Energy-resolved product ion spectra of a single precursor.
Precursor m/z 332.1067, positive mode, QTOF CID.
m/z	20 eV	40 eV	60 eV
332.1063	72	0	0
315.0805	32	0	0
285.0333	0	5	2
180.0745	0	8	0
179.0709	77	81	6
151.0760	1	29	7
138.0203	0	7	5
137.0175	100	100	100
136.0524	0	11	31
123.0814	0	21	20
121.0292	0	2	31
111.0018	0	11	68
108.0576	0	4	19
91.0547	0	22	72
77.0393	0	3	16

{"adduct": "[M+H]+", "formula": "C16H17N3O3S", "smiles": "C(NC(=O)c1cc(OC)c(C)c(OC)c1)c1cn2ccsc2n1", "name": "N-({imidazo[2,1-b][1,3]thiazol-6-yl}methyl)-3,5-dimethoxy-4-methylbenzamide"}
